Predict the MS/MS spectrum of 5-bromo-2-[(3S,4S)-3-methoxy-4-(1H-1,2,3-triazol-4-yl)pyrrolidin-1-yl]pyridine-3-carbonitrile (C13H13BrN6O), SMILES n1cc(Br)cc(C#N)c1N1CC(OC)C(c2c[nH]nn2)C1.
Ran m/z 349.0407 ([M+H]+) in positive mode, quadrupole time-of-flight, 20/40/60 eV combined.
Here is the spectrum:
183.079 29
247.982 27
259.982 36
260.990 28
261.998 59
289.008 75
317.015 37
349.041 100
